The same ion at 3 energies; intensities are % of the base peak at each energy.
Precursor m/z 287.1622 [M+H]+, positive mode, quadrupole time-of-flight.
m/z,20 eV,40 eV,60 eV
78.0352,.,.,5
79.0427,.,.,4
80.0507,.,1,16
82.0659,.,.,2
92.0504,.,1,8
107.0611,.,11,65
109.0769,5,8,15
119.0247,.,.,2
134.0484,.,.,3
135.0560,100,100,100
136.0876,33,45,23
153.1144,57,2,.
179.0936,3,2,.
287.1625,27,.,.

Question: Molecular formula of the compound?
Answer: C14H18N6O
Question: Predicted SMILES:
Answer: O=C(Nc1cnccc1C)NC1CCCn2nc(C)nc21
